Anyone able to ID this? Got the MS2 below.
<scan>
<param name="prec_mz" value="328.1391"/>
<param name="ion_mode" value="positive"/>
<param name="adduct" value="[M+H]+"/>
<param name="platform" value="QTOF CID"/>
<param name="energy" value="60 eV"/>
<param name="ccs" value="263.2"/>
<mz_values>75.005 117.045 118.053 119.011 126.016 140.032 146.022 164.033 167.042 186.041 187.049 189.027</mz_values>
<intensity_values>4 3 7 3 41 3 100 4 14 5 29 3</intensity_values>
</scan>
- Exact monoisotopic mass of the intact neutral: 327.1307
- Elemental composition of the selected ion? C14H17F3N5O+
- Formula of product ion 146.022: C6H3F3N+
- For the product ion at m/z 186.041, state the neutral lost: C6H13F3
- Molecular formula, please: C14H16F3N5O
- Can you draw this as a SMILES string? CC(C)(C)CNC(=O)c1cn(-c2ccc(C(F)(F)F)cn2)nn1
- What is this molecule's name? N-(2,2-dimethylpropyl)-1-[5-(trifluoromethyl)pyridin-2-yl]-1H-1,2,3-triazole-4-carboxamide
